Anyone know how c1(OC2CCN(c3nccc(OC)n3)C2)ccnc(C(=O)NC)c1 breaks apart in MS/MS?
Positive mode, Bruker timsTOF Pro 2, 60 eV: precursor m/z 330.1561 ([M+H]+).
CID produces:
# s [over 30%]
94.030 / 109.040 / 178.098
# m [5 to 30%]
78.035 / 81.046 / 82.029 / 82.066 / 94.053 / 107.061 / 108.045 / 109.077 / 119.061 / 135.056 / 136.051 / 138.067 / 146.072 / 148.052 / 150.067 / 162.067 / 163.075
